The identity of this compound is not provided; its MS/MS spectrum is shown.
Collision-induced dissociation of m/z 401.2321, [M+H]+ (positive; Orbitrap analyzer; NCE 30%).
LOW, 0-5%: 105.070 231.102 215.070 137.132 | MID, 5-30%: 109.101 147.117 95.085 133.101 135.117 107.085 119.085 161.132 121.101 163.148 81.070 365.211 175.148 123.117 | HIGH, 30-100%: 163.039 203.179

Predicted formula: C24H32O5. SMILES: CC1(O)CCC2C(C)(C)C(O)CCC2(C)C1COc1ccc2ccc(=O)oc2c1. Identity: 7-[(2,6-dihydroxy-2,5,5,8a-tetramethyl-3,4,4a,6,7,8-hexahydro-1H-naphthalen-1-yl)methoxy]chromen-2-one.
